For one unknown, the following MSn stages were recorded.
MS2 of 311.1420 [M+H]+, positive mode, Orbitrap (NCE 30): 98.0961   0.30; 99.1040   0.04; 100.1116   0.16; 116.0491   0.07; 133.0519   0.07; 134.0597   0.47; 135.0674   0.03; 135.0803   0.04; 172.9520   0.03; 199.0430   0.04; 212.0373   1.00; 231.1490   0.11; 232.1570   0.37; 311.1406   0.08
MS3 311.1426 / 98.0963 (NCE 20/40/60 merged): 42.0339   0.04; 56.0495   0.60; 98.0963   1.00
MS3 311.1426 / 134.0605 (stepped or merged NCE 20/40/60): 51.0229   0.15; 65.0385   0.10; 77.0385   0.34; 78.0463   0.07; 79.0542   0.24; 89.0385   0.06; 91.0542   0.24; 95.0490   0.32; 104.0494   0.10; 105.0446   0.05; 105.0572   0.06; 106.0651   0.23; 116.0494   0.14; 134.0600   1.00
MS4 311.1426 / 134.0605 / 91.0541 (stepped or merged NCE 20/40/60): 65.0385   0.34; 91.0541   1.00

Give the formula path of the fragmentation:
C15H23N2O3S+, minus C9H11NO3S gives C6H12N+
C15H23N2O3S+, minus C7H15NO2S gives C8H8NO+, minus CHNO gives C7H7+
1. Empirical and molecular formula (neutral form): C15H22N2O3S
2. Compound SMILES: CC1CCN(C(=O)c2ccccc2N(C)S(C)(=O)=O)CC1
